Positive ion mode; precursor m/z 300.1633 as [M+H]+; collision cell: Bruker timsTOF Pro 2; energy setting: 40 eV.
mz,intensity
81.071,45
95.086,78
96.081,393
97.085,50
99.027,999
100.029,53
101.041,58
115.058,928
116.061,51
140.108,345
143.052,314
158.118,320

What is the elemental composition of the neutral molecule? C15H25NO3S. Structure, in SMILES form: O=C(O)CCC1CCCN(C(=O)CC2CCSCC2)C1.
